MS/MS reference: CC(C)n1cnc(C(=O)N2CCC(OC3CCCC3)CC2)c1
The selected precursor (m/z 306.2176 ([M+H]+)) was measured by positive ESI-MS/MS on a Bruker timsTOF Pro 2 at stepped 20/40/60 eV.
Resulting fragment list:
|| m/z || intensidad || asignación ||
|| 68.0132 || 3 || C3H2NO+ ||
|| 95.0241 || 100 || C4H3N2O+ ||
|| 137.0713 || 93 || C7H9N2O+ ||
|| 166.0977 || 3 || C8H12N3O+ ||
|| 220.1450 || 37 || C12H18N3O+ ||
|| 238.1552 || 6 || C12H20N3O2+ ||
|| 306.2184 || 55 || C17H28N3O2+ ||
